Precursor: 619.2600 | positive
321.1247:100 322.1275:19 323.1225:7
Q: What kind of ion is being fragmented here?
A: [2M+Na]+
Q: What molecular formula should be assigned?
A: C14H22N2O3S
Q: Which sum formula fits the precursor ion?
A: C28H44N4NaO6S2+
Q: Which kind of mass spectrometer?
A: Bruker timsTOF Pro 2
Q: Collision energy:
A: 20 eV
Q: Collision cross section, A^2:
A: 249.8
